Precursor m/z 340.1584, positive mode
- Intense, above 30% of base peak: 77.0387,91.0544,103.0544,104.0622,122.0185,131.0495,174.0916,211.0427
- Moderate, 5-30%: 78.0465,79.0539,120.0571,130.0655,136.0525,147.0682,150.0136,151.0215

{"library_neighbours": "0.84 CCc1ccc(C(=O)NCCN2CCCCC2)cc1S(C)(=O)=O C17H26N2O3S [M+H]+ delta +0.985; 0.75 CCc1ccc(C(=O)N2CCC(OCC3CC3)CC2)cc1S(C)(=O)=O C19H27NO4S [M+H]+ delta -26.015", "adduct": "[M+H]+", "neutral_mass": "339.1504", "formula": "C17H25NO4S", "rdbe": "6", "smiles": "CCc1ccc(C(=O)N2CCOCC2(C)CC)cc1S(C)(=O)=O", "instrument": "Bruker timsTOF Pro 2", "collision_energy": "60 eV", "ccs": "183.3"}
